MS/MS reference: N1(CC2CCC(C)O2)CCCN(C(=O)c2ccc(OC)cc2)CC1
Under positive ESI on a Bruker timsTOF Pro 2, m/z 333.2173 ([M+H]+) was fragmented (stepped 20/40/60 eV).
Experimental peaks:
tall, > 30 % | 135.045 / 333.218
medium, 5–30 % | 77.039 / 92.026 / 107.050 / 192.102
